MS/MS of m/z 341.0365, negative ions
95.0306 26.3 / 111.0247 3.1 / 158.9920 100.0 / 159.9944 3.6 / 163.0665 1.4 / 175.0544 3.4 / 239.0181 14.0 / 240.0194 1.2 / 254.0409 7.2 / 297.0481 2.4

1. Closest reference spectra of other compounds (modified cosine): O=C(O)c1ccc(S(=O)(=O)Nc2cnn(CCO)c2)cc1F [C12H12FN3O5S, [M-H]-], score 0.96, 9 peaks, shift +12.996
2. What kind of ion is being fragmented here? [M-H]-
3. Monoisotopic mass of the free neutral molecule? 342.0434
4. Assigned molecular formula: C12H11FN4O5S
5. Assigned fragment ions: 254.0409 C10H9FN3O2S-; 158.9920 C6H4FO2S-; 111.0247 C6H4FO-; 95.0306 C6H4F-
6. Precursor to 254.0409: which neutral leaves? C2HNO3
7. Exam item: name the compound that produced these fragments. 3-{[1-(carbamoylmethyl)-1H-pyrazol-4-yl]sulfamoyl}-5-fluorobenzoic acid
8. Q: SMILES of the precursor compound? NC(=O)Cn1cc(NS(=O)(=O)c2cc(F)cc(C(=O)O)c2)cn1
9. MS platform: Bruker timsTOF Pro 2
10. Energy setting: 40 eV
11. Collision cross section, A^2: 164.2
